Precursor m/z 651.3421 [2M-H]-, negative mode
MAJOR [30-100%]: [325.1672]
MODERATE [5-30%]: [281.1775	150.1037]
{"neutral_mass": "326.1743", "formula": "C18H22N4O2", "groups": "carboxylic acid; tertiary amine; benzene ring", "smiles": "Cn1c(CN2Cc3ccccc3C(C(=O)O)C2)nnc1C1CCC1", "instrument": "Bruker timsTOF Pro 2", "collision_energy": "20 eV", "ccs": "240.6"}
